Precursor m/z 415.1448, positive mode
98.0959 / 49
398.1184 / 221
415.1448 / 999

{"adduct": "[M+H]+", "formula": "C17H20F6N2O3", "fragments": "398.1184 C17H18F6NO3+, 98.0959 C6H12N+", "neutral_losses": "H3N (ammonia) to 398.1184", "class": "Benzenoids > Benzene and substituted derivatives > Benzoic acids and derivatives", "smiles": "C(=O)(NCC1CCCCN1)c1cc(OCC(F)(F)F)ccc1OCC(F)(F)F", "name": "flecainide", "instrument": "Orbitrap ID-X", "collision_energy": "NCE 20%"}
